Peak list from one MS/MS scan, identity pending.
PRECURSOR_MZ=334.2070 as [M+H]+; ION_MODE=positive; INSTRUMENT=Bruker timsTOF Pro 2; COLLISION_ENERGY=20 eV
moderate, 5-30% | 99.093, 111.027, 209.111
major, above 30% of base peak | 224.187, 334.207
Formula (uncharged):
C17H27N5S
Output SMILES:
CCCn1c(C)nnc1CN1CCN(C(C)c2ccsc2)CC1
